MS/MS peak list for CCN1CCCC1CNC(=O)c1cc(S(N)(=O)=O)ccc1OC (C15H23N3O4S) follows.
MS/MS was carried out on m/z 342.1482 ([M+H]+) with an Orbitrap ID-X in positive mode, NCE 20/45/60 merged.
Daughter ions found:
342.1483[45]
214.0172[36]
112.1118[100]
98.0961[11]
84.0805[24]
58.0649[18]
56.0493[3]
